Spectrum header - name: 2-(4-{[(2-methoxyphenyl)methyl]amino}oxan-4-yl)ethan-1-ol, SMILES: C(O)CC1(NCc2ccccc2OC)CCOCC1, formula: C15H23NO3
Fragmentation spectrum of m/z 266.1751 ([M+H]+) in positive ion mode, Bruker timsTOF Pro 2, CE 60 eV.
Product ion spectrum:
65.0391,8
77.0387,10
79.0546,5
81.0703,4
91.0545,100
93.0699,2
121.0648,3
